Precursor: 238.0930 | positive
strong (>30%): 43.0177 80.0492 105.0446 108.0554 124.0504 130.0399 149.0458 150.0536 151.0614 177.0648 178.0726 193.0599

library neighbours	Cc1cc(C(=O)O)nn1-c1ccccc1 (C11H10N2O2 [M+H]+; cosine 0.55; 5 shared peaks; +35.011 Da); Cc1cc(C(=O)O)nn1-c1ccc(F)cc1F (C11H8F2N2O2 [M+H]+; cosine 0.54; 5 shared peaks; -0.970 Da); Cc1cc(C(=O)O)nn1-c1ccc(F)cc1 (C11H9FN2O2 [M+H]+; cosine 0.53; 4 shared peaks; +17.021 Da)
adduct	[M+H]+
neutral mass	237.0862
formula	C9H11N5O3
groups	alcohol, pyrimidine
smiles	CC(O)C(O)c1cnc2[nH]c(N)nc(=O)c2n1
instrument	Orbitrap ID-X
collision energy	NCE 60
